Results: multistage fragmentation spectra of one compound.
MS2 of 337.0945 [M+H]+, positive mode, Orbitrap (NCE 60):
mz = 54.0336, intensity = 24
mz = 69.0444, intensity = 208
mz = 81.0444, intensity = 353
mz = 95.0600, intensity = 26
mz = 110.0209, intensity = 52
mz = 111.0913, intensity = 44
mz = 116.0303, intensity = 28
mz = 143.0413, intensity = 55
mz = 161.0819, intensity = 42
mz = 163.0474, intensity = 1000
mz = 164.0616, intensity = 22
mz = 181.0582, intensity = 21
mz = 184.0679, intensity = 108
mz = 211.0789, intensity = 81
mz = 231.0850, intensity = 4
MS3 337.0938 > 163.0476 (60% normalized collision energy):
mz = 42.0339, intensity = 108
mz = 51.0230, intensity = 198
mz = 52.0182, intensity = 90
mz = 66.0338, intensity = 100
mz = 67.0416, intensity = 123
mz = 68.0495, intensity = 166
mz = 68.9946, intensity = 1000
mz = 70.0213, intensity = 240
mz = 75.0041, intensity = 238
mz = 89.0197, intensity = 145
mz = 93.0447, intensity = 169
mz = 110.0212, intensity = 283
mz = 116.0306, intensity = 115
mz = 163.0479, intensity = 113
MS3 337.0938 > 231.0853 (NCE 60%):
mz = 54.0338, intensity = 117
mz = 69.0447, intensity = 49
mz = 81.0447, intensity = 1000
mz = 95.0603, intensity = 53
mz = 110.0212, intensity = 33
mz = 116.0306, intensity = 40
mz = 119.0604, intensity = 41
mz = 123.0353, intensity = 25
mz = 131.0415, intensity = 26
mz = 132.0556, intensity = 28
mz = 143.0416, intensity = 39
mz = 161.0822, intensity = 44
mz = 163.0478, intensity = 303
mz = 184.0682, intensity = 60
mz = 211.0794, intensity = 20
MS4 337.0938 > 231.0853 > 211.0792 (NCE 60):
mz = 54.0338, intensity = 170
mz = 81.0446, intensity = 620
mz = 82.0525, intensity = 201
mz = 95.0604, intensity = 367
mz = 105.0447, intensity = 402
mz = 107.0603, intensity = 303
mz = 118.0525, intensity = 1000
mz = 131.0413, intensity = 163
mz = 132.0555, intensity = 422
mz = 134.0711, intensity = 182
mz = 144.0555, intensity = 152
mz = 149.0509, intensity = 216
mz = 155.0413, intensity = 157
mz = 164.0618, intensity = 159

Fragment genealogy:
C12H16F3N4O2S+ -(C6H10N2O2S)-> C6H6F3N2+
- So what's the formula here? C12H15F3N4O2S
- Predicted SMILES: CC(C)n1ccnc1S(=O)(=O)Cc1cc(C(F)(F)F)nn1C
